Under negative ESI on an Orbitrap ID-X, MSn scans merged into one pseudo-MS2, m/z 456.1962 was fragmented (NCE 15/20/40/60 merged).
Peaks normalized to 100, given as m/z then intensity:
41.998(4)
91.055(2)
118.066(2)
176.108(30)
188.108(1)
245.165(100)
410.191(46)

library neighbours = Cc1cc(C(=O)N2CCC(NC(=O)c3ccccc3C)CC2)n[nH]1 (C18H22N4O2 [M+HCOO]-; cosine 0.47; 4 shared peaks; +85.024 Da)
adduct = [M+HCOO]-
formula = C23H29N3O2S
fragments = 410.191 C23H28N3O2S-, 245.165 C15H21N2O-, 176.108 C11H14NO-, 41.998 CNO-
diagnostic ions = 41.998 = cyanate
name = 3-METHYL-N3-[(4-METHYLPHENYL)METHYL]-N1-[3-(METHYLSULFANYL)PHENYL]PIPERIDINE-1,3-DICARBOXAMIDE
smiles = C(=O)(NCc1ccc(C)cc1)C1(C)CCCN(C(=O)Nc2cccc(SC)c2)C1
